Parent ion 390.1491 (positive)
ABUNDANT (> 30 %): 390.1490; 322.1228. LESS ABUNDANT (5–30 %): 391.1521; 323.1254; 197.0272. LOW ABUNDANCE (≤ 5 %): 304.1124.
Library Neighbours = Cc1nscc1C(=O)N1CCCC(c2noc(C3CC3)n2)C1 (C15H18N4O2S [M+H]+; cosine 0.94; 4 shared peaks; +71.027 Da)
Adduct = [M+H]+
Formula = C19H23N3O4S
Precursor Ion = C19H24N3O4S+
Groups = amide, sulfone, benzene ring, piperidine
Name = 3-(5-cyclopropyl-1,2,4-oxadiazol-3-yl)-1-[3-(ethanesulfonyl)benzoyl]piperidine
Smiles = c1cc(C(=O)N2CCCC(c3noc(C4CC4)n3)C2)cc(S(=O)(=O)CC)c1
Instrument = Bruker timsTOF Pro 2
Collision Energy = 20 eV
Ccs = 193.0
